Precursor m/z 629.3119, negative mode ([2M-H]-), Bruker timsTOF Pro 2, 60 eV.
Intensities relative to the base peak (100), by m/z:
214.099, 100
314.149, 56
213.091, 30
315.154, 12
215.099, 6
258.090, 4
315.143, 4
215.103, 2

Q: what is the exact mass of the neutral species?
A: 315.1583
Q: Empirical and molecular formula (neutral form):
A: C17H21N3O3
Q: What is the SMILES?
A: Cc1cc(C(=O)NCc2cccc(C(=O)O)c2)nn1C(C)(C)C
